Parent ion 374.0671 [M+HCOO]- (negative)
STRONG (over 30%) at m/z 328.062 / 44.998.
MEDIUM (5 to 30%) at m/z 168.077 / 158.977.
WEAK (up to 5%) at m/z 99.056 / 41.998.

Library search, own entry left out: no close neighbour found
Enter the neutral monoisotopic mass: 329.0698
Suggest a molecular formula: C14H17Cl2N3O2
Which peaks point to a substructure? 41.998 = cyanate
What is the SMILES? CC(Cc1ccc(Cl)cc1Cl)NC(=O)N1CCNC(=O)C1
What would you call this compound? N-[1-(2,4-dichlorophenyl)propan-2-yl]-3-oxopiperazine-1-carboxamide
Instrument: Orbitrap ID-X
Which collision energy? stepped or merged NCE 15/20/60
